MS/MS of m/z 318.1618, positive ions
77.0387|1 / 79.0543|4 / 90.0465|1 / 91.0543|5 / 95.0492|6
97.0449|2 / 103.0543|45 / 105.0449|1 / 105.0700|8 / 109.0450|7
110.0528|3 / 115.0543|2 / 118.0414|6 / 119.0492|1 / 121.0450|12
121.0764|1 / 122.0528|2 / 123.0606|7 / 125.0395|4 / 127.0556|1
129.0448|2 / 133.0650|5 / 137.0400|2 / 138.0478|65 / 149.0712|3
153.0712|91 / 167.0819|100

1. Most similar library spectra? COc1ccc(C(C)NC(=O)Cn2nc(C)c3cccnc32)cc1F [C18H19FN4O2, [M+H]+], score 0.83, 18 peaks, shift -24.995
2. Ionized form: [M+H]+
3. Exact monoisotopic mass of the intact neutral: 317.1540
4. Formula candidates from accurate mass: C12H23F4N3S (-1.1 ppm), C11H26Cl2FN5 (-1.3 ppm), C17H20FN3O2 (+1.8 ppm), C9H24FN5O4S (+3.8 ppm); 14 CHNOPSFCl formulas within 5 ppm
5. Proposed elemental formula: C17H20FN3O2
6. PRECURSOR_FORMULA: C17H21FN3O2+
7. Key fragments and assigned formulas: 153.0712 C9H10FO+, 138.0478 C8H7FO+, 123.0606 C8H8F+, 121.0450 C8H6F+, 109.0450 C7H6F+, 105.0700 C8H9+, 103.0543 C8H7+, 91.0543 C7H7+
8. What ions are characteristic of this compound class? 109.0450 = fluorobenzyl; 91.0543 = benzyl/tropylium
9. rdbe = 9
10. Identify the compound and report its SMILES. COc1ccc(C(C)NC(=O)c2cn3c(n2)CCCC3)cc1F
11. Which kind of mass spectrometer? Orbitrap ID-X
12. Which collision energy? NCE 60%
